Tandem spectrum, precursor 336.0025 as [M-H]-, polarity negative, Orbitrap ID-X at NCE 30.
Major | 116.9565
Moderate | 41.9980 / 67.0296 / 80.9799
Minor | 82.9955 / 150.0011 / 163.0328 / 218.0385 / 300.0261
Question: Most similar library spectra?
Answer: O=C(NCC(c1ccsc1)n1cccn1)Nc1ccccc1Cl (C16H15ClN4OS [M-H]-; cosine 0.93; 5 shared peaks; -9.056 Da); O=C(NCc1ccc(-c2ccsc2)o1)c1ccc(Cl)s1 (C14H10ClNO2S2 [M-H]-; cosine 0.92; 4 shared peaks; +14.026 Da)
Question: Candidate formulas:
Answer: C12H8N3O7P (-0.6 ppm), C12H14ClFNO3PS (-2.0 ppm), C14H12ClN3OS2 (-3.7 ppm); 51 CHNOPSFCl formulas within 5 ppm
Question: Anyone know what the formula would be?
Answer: C14H12ClN3OS2
Question: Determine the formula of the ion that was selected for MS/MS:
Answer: C14H11ClN3OS2-
Question: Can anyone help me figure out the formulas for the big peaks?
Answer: 116.9565 C4H2ClS-, 67.0296 C3H3N2-, 41.9980 CNO-
Question: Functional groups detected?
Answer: amide; thiophene; pyrazole; aryl chloride
Question: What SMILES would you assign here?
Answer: s1cccc1C(CNC(=O)c1ccc(Cl)s1)n1cccn1
